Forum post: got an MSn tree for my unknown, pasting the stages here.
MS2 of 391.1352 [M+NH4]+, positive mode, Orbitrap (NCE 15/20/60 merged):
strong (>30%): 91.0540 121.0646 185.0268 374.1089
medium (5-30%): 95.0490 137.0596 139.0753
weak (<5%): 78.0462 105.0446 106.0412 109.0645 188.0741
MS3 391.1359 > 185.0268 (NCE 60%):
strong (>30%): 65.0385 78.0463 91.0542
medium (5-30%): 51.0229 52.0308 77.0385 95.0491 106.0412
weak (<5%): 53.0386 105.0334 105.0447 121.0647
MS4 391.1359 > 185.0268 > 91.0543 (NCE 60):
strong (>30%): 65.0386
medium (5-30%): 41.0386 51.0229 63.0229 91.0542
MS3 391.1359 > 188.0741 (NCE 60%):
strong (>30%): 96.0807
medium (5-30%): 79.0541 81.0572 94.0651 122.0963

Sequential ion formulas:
C16H27N2O5S2+ -(C8H18N2O2S)-> C8H9O3S+ -(CH2O3S)-> C7H7+
C16H27N2O5S2+ -(C8H13NO3S)-> C8H14NO2S+
formula: C16H23NO5S2
smiles: COc1ccc(S(=O)(=O)N2CCCC3(CCS(=O)(=O)C3)C2)c(C)c1
